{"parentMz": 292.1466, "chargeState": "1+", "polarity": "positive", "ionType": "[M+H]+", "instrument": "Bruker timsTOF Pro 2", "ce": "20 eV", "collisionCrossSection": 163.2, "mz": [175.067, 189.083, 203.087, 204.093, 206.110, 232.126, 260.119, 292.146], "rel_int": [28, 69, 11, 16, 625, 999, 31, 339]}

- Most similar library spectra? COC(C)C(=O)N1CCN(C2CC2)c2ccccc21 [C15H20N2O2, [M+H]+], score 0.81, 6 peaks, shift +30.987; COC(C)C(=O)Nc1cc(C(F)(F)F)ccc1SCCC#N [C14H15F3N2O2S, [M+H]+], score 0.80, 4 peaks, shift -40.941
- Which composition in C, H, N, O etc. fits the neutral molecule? C15H18FN3O2
- Assign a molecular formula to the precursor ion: C15H19FN3O2+
- Which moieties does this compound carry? amide; methoxy; aniline nitrogen; nitrile; benzene ring; piperazine; aryl fluoride
- Output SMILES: COC(C)C(=O)N1CCN(c2cccc(F)c2C#N)CC1
